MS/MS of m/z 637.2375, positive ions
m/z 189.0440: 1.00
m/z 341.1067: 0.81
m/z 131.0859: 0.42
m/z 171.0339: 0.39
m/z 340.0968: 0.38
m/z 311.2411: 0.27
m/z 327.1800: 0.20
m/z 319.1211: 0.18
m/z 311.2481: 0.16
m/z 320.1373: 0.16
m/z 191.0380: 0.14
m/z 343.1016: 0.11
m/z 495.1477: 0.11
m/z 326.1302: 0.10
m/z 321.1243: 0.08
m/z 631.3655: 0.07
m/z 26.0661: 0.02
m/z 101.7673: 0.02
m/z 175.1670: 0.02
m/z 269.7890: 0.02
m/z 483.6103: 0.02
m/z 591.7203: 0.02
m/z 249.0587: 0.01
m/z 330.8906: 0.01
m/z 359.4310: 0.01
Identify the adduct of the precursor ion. [2M+H]+
Elemental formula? C15H18N4O2S
Parent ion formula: C30H37N8O4S2+
For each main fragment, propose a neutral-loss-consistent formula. 189.0440 C5H9N4O2S+; 171.0339 C5H7N4OS+; 131.0859 C10H11+
Detected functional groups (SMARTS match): amide, benzene ring
SMILES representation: c1(C2(NC(=O)Cn3cnnc3S(C)=O)CCC2)ccccc1
Library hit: 2-(3-methanesulfinyl-4H-1,2,4-triazol-4-yl)-N-(1-phenylcyclobutyl)acetamide
Instrument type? Bruker timsTOF Pro 2
Energy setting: stepped 20/40/60 eV
CCS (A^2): 233.2
